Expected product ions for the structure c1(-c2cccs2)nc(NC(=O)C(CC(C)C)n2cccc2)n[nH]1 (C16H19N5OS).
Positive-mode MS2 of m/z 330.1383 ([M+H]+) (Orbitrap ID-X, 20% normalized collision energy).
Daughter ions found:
strong (>30%): 136.1120 [C9H14N+] 330.1381 [C16H20N5OS+]
medium (5-30%): 80.0494 [C5H6N+] 167.0386 [C6H7N4S+]
weak (<5%): 193.0179 [C7H5N4OS+] 235.1011 [C11H15N4S+]
